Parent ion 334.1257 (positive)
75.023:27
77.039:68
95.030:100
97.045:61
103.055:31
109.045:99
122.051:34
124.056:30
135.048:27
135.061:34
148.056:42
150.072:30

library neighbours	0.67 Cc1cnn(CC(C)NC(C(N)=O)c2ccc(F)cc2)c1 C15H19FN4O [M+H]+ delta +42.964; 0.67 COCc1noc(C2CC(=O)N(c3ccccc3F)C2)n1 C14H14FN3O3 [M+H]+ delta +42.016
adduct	[M+H]+
formula	C18H17F2NO3
precursor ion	C18H18F2NO3+
diagnostic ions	109.045 = fluorobenzyl; 77.039 = phenyl
smiles	O=C(COc1ccccc1F)N1CCOC(c2ccc(F)cc2)C1
instrument	Bruker timsTOF Pro 2
collision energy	60 eV
ccs	178.2
